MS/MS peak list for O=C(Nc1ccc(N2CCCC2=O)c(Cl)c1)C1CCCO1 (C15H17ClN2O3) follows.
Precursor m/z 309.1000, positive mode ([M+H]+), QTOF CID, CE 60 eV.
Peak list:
# HIGH [above 30% of base peak]
121.0765	176.0943 [C10H12N2O+]
# MID [5-30%]
69.0337 [C4H5O+]	71.0496 [C4H7O+]	93.0577	107.0603	133.0767 [C8H9N2+]	141.0217 [C6H6ClN2+]	147.0553 [C8H7N2O+]	159.0676	175.0868 [C10H11N2O+]	186.0419 [C10H6N2O2+]
